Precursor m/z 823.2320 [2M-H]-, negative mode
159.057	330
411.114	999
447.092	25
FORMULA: C20H20N4O4S
FRAGMENTS: 159.057 C9H7N2O-
SMILES: O=C(Cc1n[nH]c(=O)c2ccccc12)Nc1ccc(S(=O)(=O)N2CCCC2)cc1
INSTRUMENT: Bruker timsTOF Pro 2
COLLISION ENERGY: stepped 20/40/60 eV
CCS: 267.4
